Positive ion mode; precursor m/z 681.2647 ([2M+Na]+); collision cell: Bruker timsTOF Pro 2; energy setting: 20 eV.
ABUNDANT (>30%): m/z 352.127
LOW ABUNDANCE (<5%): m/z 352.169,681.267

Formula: C17H19N3O4
